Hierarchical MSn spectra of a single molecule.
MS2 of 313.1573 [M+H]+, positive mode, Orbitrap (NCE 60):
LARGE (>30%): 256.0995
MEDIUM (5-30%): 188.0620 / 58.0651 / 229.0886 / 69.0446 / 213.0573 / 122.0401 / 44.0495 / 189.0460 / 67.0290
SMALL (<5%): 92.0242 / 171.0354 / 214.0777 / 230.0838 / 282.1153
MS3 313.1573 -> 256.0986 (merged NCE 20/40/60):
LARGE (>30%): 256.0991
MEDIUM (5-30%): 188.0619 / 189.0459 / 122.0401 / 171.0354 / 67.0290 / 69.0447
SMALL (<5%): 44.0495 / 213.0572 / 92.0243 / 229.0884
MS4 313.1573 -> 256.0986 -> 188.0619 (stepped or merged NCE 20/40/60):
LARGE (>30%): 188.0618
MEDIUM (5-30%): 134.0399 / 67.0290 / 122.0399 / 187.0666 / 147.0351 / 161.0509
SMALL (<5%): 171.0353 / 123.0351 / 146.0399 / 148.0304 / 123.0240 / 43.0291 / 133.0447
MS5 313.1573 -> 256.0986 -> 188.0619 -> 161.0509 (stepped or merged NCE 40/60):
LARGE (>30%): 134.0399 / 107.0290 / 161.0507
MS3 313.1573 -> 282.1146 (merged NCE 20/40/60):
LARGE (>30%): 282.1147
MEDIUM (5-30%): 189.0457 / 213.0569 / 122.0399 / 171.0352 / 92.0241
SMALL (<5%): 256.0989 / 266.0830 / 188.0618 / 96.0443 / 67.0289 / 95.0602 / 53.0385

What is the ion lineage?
C16H18FN6+ -(C3H7N)-> C13H11FN5+ -(C3H4N2)-> C10H7FN3+ -(CHN)-> C9H6FN2+
C16H18FN6+ -(CH5N)-> C15H13FN5+
1. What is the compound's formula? C16H17FN6
2. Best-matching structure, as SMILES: CN1CCN(c2nc(N)c(C#N)c(-c3ccc(F)cc3)n2)CC1
